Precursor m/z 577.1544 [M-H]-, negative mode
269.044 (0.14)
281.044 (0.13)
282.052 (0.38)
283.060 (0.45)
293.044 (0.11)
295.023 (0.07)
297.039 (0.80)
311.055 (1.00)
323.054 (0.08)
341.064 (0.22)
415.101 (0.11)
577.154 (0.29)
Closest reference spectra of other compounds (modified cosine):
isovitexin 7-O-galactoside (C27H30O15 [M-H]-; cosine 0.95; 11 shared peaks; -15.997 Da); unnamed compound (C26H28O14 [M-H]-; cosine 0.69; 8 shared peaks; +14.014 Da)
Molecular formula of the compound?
C27H30O14
Total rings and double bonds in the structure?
13
Top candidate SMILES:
CC1OC(Oc2cc(O)c3c(=O)cc(-c4ccc(O)cc4)oc3c2C2OC(CO)C(O)C(O)C2O)C(O)C(O)C1O
MS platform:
Orbitrap ID-X
CE:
merged NCE 20/45/60
